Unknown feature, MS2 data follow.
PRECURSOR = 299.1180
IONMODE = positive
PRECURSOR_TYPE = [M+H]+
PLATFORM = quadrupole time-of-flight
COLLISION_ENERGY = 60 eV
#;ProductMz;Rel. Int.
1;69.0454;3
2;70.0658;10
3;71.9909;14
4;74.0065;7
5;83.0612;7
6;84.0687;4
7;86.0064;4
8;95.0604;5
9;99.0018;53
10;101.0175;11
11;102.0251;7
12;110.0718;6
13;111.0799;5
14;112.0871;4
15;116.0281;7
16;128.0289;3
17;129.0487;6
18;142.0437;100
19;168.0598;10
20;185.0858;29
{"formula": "C12H18N4O3S", "groups": "aniline nitrogen, carbamate, piperazine", "smiles": "Cc1nnc(N2CCN(C(=O)OC3CCOC3)CC2)s1"}
